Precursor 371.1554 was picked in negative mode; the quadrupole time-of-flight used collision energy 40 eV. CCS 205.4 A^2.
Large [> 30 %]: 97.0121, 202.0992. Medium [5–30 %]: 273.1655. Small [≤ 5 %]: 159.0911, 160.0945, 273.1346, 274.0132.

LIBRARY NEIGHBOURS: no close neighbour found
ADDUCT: [M-H]-
FORMULA: C19H24N4O2S
RDBE: 10
SMILES: CCNC(=O)c1ccc(N2CCC(NC(=O)c3ccc(C)s3)CC2)nc1
